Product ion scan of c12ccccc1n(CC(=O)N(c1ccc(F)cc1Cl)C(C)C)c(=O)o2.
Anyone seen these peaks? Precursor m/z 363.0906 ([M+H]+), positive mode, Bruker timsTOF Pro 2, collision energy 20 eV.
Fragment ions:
148.040 / 100, 176.035 / 39 (C9H6NO3+), 321.045 / 15 (C15H11ClFN2O3+), 363.092 / 11 (C18H17ClFN2O3+)
Ion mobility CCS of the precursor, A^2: 174.7
